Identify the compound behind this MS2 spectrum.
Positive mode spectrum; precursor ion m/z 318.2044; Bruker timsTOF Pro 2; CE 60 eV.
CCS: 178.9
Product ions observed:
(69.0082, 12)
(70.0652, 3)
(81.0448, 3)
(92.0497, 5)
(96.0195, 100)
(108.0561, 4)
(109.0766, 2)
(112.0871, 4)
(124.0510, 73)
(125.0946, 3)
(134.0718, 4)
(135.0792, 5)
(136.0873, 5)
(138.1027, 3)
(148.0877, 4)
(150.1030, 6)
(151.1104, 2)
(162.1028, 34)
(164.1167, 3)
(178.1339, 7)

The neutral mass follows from [M+H]+ as 318.2044 - 1.0073 = 317.1971 Da.
Entry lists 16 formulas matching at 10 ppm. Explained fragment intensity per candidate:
C17H26F3NO +1.5 ppm, 93%
C15H23N7O +2.3 ppm, 100%
C19H27NO3 -6.2 ppm, 93%
Result: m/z 81.0448 explained (C4H5N2+, C15H23N7O); not explained (C19H27NO3).
Consensus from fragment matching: C15H23N7O (+2.3 ppm error, RDBE 8).
With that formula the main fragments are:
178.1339 C10H16N3+, loss of C5H8N4O
162.1028 C9H12N3+, loss of C6H12N4O
150.1030 C8H12N3+, loss of C7H12N4O
136.0873 C7H10N3+, loss of C8H14N4O
124.0510 C5H6N3O+, loss of C10H18N4
96.0195 C3H2N3O+, loss of C12H22N4
92.0497 C6H6N+, loss of C9H18N6O
Each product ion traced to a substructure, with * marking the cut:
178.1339 *CCCCC(*)c1n[nH]c(C(C)C)n1
162.1028 *CCCC(*)c1n[nH]c(C(C)C)n1
150.1030 *CCC(*)c1n[nH]c(C(C)C)n1
136.0873 *CC(*)c1n[nH]c(C(C)C)n1
This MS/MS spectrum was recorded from CCn1ncc(C(=O)N2CCCCC2c2n[nH]c(C(C)C)n2)n1, which has the formula C15H23N7O.
